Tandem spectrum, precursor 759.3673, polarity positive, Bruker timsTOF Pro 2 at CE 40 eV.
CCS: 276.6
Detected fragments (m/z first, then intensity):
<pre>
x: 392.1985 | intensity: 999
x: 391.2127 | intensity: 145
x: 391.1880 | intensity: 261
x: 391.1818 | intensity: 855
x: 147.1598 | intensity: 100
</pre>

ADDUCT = [2M+Na]+
FORMULA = C22H25FN2O2
